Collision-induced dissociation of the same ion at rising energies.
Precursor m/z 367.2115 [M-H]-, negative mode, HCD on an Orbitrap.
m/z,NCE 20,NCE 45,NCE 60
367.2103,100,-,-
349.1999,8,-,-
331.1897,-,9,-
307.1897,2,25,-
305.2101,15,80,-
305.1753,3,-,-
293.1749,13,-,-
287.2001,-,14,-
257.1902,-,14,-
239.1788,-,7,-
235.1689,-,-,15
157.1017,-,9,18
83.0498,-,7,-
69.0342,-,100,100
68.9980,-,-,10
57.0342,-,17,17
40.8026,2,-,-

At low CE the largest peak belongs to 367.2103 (C20H31O6-); by high CE, 69.0342 (C4H5O-) is largest.
{"formula": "C20H32O6", "class": "Lipids and lipid-like molecules > Prenol lipids > Diterpenoids", "smiles": "C=C1CCC2C(C)(CO)C(O)CCC2(C)C1CC=C(C(=O)O)C(O)CO"}
